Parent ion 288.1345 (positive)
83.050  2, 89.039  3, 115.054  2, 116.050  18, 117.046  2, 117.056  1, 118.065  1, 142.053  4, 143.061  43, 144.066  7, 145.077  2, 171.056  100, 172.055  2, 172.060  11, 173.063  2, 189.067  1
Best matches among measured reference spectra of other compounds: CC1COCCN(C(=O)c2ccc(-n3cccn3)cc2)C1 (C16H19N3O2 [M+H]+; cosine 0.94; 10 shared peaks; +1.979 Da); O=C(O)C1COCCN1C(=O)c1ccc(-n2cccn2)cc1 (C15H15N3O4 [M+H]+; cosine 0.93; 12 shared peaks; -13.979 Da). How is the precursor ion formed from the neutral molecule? [M+H]+. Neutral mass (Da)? 287.1270. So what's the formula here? C15H17N3O3. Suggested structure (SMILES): CC(NC(=O)c1ccc(-n2cccn2)cc1)C(C)C(=O)O. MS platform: Bruker timsTOF Pro 2. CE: 40 eV. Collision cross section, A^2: 167.9.
